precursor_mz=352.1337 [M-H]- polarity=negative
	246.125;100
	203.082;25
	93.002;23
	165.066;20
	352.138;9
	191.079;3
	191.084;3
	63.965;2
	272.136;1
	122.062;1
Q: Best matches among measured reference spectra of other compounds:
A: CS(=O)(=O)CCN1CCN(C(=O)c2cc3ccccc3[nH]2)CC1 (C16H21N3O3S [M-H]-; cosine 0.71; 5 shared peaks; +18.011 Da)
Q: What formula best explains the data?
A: C16H23N3O4S
Q: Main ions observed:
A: 246.125 C13H16N3O2-, 203.082 C11H11N2O2-, 93.002 C2H5O2S-
Q: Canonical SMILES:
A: CCc1cc(C(=O)NC2C3CC2N(CCS(C)(=O)=O)C3)cc(=O)[nH]1
Q: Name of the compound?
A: 6-ethyl-N-[2-(2-methanesulfonylethyl)-2-azabicyclo[2.1.1]hexan-5-yl]-2-oxo-1,2-dihydropyridine-4-carboxamide
Q: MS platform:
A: Bruker timsTOF Pro 2
Q: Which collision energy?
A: 20 eV
Q: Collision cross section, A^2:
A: 185.0
